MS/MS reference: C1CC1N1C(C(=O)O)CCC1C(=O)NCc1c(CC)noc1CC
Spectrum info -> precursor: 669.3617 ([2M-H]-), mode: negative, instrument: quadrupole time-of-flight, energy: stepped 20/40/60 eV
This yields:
125.0713 5 C6H9N2O-
153.1032 9 C8H13N2O-
197.0934 6 C9H13N2O3-
334.1774 100 C17H24N3O4-
